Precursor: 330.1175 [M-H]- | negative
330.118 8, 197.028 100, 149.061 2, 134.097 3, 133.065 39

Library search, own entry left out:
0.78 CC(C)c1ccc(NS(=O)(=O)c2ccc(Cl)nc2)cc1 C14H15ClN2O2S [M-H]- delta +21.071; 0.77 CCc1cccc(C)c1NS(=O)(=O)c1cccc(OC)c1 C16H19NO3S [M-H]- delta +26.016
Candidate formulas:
C18H21NO3S (+1.7 ppm), C8H22FN7O2S2 (-3.8 ppm), C15H20ClF2N3O (-4.6 ppm), C12H21ClF3N3O2 (-8.0 ppm), C11H22FNO9 (-9.3 ppm); 56 CHNOPSFCl formulas within 10 ppm
Molecular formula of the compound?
C18H21NO3S
Top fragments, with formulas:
197.028 C9H9O3S-; 133.065 C9H9O-
Index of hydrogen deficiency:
9
Moieties:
aniline nitrogen; sulfonamide; benzene ring
Suggested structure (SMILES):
CCc1cccc(C)c1NS(=O)(=O)c1ccc2c(c1)CC(C)O2
Molecule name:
N-(2-ethyl-6-methylphenyl)-2-methyl-2,3-dihydro-1-benzofuran-5-sulfonamide
Instrument:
Bruker timsTOF Pro 2
CE:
40 eV
Collision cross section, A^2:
178.6
